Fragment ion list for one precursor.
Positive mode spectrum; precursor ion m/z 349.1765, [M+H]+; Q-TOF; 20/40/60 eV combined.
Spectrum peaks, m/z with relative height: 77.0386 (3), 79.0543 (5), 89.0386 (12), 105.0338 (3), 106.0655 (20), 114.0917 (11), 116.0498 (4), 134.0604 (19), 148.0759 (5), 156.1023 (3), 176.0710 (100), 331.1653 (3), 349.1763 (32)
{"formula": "C18H24N2O5", "groups": "carboxylic acid, amide, benzene ring", "smiles": "CC(=O)NCc1ccc(C(=O)N(CCC(=O)O)CC2CCCO2)cc1"}
